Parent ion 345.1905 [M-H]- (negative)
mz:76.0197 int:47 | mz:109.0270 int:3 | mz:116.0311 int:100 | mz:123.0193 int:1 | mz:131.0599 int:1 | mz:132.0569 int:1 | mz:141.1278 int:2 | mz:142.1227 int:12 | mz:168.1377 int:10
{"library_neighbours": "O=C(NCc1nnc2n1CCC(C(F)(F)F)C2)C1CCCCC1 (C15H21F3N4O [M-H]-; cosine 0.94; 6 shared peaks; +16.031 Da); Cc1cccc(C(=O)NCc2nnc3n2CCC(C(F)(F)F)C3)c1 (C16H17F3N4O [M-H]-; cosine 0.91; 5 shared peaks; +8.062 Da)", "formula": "C16H25F3N4O", "precursor_ion": "C16H24F3N4O-", "fragments": "142.1227 C8H16NO-", "groups": "amide, trifluoromethyl", "smiles": "C1(C(F)(F)F)CCn2c(CNC(=O)C(CC)CCCC)nnc2C1", "instrument": "Bruker timsTOF Pro 2", "collision_energy": "60 eV", "ccs": "182.6"}
